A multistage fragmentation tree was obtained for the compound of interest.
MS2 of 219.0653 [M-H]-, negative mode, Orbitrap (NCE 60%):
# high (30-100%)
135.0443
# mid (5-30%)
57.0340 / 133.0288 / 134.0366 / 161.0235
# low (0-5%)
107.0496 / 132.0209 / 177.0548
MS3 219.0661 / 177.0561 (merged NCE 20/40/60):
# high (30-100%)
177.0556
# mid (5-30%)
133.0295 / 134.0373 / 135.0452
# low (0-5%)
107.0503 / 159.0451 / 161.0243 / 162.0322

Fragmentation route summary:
C12H11O4-, minus C2H2O gives C10H9O3-
{"formula": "C12H12O4", "name": "hispolon", "smiles": "CC(=O)C=C(O)C=Cc1ccc(O)c(O)c1"}
